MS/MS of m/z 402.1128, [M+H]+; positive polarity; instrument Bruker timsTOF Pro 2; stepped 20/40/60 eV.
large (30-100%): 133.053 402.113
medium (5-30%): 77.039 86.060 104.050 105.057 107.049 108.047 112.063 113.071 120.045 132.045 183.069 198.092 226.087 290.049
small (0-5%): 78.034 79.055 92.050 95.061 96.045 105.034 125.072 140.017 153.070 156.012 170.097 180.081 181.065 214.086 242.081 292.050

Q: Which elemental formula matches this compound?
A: C19H19N3O5S
Q: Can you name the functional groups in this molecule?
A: amide, aniline nitrogen, sulfonamide, benzene ring
Q: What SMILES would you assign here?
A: Cc1noc(NS(=O)(=O)c2ccc(NC(=O)COc3ccccc3)cc2)c1C
